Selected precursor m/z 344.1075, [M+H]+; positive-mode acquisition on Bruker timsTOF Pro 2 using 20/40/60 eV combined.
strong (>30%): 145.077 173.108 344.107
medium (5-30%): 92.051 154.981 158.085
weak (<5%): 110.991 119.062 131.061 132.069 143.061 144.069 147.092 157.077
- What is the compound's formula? C17H17N3O3S
- Tentative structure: CCn1c(C(C)NC(=O)c2ccc(C(=O)O)s2)nc2ccccc21
